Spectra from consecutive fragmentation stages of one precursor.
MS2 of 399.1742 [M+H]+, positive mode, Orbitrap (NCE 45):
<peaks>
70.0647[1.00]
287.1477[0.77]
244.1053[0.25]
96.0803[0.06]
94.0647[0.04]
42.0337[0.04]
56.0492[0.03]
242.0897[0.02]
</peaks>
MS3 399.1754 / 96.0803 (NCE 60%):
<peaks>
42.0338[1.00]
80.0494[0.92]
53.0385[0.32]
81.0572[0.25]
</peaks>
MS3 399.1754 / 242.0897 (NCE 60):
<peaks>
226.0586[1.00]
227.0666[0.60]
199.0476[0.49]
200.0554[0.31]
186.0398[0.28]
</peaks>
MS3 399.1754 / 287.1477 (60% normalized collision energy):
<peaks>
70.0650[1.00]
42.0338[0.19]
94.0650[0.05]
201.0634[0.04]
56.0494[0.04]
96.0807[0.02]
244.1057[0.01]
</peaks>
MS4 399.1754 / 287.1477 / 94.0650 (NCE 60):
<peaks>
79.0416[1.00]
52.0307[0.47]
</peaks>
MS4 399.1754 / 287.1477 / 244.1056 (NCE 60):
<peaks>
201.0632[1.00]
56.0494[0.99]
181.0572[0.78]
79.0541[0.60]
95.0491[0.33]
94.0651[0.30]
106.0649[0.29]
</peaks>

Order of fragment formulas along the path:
C17H22F3N6O2+, minus C11H12F3N5O2 gives C6H10N+
C17H22F3N6O2+, minus C6H11N3O2 gives C11H11F3N3+
C17H22F3N6O2+, minus C4H4N2O2 gives C13H18F3N4+, minus C7H10F3N3 gives C6H8N+
C17H22F3N6O2+, minus C4H4N2O2 gives C13H18F3N4+, minus C2H5N gives C11H13F3N3+
Q: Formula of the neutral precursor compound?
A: C17H21F3N6O2
Q: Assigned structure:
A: FC(F)(F)c1nc(C2CCN(CC(=O)Nc3ccon3)CC2)c2n1CCNC2
